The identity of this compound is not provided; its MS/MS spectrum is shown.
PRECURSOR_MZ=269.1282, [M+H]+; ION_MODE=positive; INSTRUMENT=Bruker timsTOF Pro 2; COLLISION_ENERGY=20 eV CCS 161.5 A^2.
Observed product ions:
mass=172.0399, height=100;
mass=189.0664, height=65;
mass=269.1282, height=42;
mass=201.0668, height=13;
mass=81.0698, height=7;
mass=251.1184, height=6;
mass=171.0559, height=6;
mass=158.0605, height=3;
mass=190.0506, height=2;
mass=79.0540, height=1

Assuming [M+H]+, what neutral mass results? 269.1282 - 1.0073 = 268.1209 Da.
10 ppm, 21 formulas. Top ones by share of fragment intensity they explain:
C16H16N2O2 -0.9 ppm, 99%
C7H18FN6O2P -1.4 ppm, 99%
C8H18ClFN6O -2.0 ppm, 99%
C11H19F3N2S -4.4 ppm, 11%
Tie-break: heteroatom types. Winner C16H16N2O2 (-0.9 ppm, RDBE 10); runner-up C7H18FN6O2P needs more element kinds.
Identify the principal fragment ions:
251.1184 C16H15N2O+, loss of water (H2O)
201.0668 C11H9N2O2+, loss of C5H8
189.0664 C10H9N2O2+, loss of C6H8
172.0399 C10H6NO2+, loss of C6H11N
171.0559 C10H7N2O+, loss of C6H10O
81.0698 C6H9+, loss of C10H8N2O2
Assigned: N-({bicyclo[2.1.0]pentan-5-yl}methyl)-2-oxo-1,2-dihydroquinoline-3-carboxamide / C16H16N2O2 / O=C(NCC1C2CCC21)c1cc2ccccc2[nH]c1=O
